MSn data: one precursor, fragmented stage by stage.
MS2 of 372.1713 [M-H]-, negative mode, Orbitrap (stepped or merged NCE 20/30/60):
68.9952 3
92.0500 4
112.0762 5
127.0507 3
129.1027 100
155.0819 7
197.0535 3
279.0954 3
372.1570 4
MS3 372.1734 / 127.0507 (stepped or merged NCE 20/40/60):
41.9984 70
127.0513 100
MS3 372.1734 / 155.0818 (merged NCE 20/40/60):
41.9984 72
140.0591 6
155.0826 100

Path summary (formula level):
C20H23FN3O3-, minus C15H16FNO gives C5H7N2O2-
C20H23FN3O3-, minus C13H12FNO gives C7H11N2O2-
{"formula": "C20H24FN3O3", "name": "2-[({[3-(2-fluorophenoxy)phenyl]methyl}carbamoyl)amino]-N-propylpropanamide", "smiles": "Fc1ccccc1Oc1cccc(CNC(=O)NC(C)C(=O)NCCC)c1"}
